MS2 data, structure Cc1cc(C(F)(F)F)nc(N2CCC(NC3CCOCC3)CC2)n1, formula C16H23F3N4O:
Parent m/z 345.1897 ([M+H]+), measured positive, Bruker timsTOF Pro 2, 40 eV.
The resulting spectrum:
SHORT [<5%] | 242.091 [C11H11F3N3+] / 188.043 [C7H5F3N3+] / 178.059 [C6H7F3N3+] / 170.053 / 161.033 [C6H4F3N2+]
TALL [>30%] | 244.106 [C11H13F3N3+] / 216.075 [C9H9F3N3+] / 190.059 [C7H7F3N3+]
